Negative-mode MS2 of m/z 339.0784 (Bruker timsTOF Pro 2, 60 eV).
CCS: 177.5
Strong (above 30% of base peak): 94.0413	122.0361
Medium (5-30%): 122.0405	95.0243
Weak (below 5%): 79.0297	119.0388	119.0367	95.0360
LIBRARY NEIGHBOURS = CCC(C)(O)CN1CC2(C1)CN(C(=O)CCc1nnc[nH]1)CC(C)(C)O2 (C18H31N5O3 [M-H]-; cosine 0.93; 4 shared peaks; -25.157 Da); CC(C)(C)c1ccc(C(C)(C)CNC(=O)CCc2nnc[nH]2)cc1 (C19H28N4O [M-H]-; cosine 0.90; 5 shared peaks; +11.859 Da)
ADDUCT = [M-H]-
CANDIDATE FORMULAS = C15H18Cl2N4O (-0.3 ppm), C15H17ClF4O2 (+1.0 ppm), C12H18ClF5O3 (-2.3 ppm), C14H23ClFO2PS (+8.2 ppm); 100 CHNOPSFCl formulas within 10 ppm
FORMULA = C15H18Cl2N4O
SMILES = CC(C)(CNC(=O)CCc1nnc[nH]1)c1ccc(Cl)c(Cl)c1
NAME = N-[2-(3,4-dichlorophenyl)-2-methylpropyl]-3-(4H-1,2,4-triazol-3-yl)propanamide
